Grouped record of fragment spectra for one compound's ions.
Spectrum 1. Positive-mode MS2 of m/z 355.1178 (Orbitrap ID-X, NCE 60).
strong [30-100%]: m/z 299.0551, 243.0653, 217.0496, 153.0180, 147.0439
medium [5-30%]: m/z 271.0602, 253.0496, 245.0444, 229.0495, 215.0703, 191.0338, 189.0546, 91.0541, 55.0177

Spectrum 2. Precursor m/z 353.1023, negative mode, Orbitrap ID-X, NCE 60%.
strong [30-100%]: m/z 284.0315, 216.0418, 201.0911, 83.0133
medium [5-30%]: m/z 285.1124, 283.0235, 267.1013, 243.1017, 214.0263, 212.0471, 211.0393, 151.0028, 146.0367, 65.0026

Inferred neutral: 354.1105 from 355.1178 as [M+H]+, 354.1096 from 353.1023 as [M-H]-
formula	C20H18O6
fragments	from the [M+H]+ precursor, 299.0551 C16H11O6+, 271.0602 C15H11O5+, 253.0496 C15H9O4+, 243.0653 C14H11O4+, 153.0180 C7H5O4+
class	Isoflavonoids
np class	Shikimates and Phenylpropanoids / Isoflavonoids / Isoflavones
smiles	CC(C)=CCc1c(O)ccc(-c2coc3cc(O)cc(O)c3c2=O)c1O
name	Licoisoflavone A
reported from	Lupinus albus, Sophora moorcroftiana and 8 more
